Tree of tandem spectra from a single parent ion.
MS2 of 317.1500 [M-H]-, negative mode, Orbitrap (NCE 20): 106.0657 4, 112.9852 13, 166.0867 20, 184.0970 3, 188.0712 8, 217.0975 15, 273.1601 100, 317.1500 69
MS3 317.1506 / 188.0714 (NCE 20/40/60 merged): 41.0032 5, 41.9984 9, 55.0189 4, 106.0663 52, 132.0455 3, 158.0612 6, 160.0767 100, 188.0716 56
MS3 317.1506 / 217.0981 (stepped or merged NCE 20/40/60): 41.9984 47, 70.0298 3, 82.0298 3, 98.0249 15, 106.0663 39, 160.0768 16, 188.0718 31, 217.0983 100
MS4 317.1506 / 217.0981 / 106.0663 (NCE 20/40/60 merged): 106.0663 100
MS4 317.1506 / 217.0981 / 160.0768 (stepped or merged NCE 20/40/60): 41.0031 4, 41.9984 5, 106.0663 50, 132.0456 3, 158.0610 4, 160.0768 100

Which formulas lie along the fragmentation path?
C17H21N2O4-, minus C6H11NO2 gives C11H10NO2-
C17H21N2O4-, minus C5H8O2 gives C12H13N2O2-, minus C5H5NO2 gives C7H8N-
C17H21N2O4-, minus C5H8O2 gives C12H13N2O2-, minus C2H3NO gives C10H10NO-
{"formula": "C17H22N2O4", "smiles": "Cc1ccc(NC(=O)C2CC(=O)N(CC(C)C)C2)cc1C(=O)O"}
